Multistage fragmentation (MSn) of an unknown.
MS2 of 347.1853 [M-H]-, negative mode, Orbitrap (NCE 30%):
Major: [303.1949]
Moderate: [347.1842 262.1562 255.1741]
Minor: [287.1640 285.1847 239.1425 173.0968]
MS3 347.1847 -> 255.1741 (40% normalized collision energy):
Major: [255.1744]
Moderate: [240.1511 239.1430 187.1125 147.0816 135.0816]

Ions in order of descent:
C20H27O5- -(C2H4O4)-> C18H23O-
- Composition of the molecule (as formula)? C20H28O5
- What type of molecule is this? Lipids and lipid-like molecules > Prenol lipids > Terpene lactones
- 2D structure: C=C1CCC2C(C)(CO)C(O)CCC2(C)C1CC(=O)C1=CCOC1=O
